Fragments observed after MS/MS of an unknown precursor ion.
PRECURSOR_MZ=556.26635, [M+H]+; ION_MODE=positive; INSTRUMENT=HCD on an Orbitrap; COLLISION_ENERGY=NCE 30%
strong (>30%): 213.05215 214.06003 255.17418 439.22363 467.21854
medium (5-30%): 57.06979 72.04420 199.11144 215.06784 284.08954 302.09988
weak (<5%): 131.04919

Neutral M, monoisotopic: 555.2596
Peak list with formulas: 255.17418 C18H23O+, 214.06003 C11H9F3O+, 213.05215 C11H8F3O+
Which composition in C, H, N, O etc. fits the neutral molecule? C32H36F3NO4
Output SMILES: C(CNC(=O)c1ccc(C(CCC(F)(F)F)Oc2cc(C)c(-c3ccc(C(C)(C)C)cc3)c(C)c2)cc1)C(=O)O
Annotated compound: Adomeglivant
